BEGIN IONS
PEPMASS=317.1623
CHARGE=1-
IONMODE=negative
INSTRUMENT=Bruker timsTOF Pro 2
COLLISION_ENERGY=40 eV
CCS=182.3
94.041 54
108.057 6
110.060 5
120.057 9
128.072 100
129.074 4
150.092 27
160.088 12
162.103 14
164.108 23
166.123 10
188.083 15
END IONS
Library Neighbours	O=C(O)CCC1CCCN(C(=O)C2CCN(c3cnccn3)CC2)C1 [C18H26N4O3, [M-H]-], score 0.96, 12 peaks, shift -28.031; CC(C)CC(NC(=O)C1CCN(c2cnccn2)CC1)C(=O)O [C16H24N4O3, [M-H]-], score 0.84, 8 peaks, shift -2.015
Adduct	[M-H]-
Neutral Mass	318.1692
Formula	C16H22N4O3
Fragments	188.083 C10H10N3O-; 164.108 C10H14NO-; 150.092 C9H12NO-; 128.072 C6H10NO2-; 94.041 C4H4N3-
Smiles	O=C(O)C1CCCCN1C(=O)C1CCN(c2cnccn2)CC1
